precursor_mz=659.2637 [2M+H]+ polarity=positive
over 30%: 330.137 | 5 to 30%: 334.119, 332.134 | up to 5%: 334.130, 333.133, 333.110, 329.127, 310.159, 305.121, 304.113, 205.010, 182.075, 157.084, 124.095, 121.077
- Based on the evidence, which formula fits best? C18H20ClN3O
- Exercise: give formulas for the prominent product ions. 330.137 C18H21ClN3O+
- Please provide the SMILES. O=C(NC1(Cc2cccc(Cl)c2)CC1)C1CCCc2[nH]ncc21
- Which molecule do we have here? N-{1-[(3-chlorophenyl)methyl]cyclopropyl}-4,5,6,7-tetrahydro-1H-indazole-4-carboxamide
- Instrument: Bruker timsTOF Pro 2
- Which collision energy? 40 eV
- Collision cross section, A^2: 246.1
